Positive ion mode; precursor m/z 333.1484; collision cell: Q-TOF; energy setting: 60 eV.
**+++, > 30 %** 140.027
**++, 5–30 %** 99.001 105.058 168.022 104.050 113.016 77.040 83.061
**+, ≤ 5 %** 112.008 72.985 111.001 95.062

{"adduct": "[M+H]+", "formula": "C17H21ClN4O", "precursor_ion": "C17H22ClN4O+", "fragments": "168.022 C8H7ClNO+; 140.027 C7H7ClN+; 113.016 C6H6Cl+; 105.058 C7H7N+; 104.050 C7H6N+", "groups": "amide, aniline nitrogen, benzene ring, piperidine, pyrazole, aryl chloride", "smiles": "CNc1ccc(Cl)c(C(=O)N2CCCCC2c2ccnn2C)c1"}
